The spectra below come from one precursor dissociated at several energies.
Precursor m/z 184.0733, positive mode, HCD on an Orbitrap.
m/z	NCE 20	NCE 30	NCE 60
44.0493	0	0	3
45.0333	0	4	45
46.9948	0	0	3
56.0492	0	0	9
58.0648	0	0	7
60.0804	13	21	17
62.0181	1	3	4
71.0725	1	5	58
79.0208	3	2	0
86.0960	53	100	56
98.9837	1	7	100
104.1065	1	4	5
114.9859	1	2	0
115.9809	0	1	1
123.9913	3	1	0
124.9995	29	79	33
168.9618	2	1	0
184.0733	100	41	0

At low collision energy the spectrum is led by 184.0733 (C5H15NO4P+); at high energy, 98.9837 (H4O4P+) takes over.
Question: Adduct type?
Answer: [M]+
Question: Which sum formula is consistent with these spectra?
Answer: C5H15NO4P+
Question: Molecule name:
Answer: phosphocholine
Question: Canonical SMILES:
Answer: C[N+](C)(C)CCOP(=O)(O)O
